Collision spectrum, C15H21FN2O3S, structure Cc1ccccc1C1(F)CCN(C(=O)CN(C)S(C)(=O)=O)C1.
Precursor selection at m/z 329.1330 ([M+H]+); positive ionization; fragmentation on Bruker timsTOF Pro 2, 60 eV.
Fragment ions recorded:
78.985 19 CH3O2S+
91.055 33 C7H7+
115.054 17 C9H7+
116.062 10 C9H8+
122.027 23 C3H8NO2S+
127.055 6
128.062 31 C10H8+
129.068 19 C10H9+
130.065 9 C9H8N+
130.077 6 C10H10+
131.086 34 C10H11+
132.080 7 C9H10N+
141.070 6 C11H9+
142.078 6 C11H10+
143.082 28
144.082 14 C7H11FNO+
145.089 24
152.009 100
158.098 19
160.112 62 C11H14N+
CCS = 175.1
